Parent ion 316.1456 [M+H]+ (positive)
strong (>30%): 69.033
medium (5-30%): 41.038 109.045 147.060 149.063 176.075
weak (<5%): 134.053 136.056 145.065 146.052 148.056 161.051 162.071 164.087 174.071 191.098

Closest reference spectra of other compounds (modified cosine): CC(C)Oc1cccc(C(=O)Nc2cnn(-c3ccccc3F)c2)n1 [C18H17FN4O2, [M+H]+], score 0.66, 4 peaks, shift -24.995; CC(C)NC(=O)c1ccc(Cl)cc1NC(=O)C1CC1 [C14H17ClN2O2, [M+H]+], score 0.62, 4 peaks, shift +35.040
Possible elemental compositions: C11H26ClN3O3S (-0.1 ppm), C17H18FN3O2 (+0.1 ppm), C10H26N3O4PS (+0.5 ppm), C12H19ClFN7 (+2.8 ppm), C14H19F2N3O3 (-3.6 ppm); 19 CHNOPSFCl formulas within 5 ppm
Formula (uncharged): C17H18FN3O2
Give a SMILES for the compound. Cc1ccc(F)cc1C1(c2noc(CNC(=O)C3CC3)n2)CC1
Instrument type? Orbitrap ID-X
CE: NCE 60%
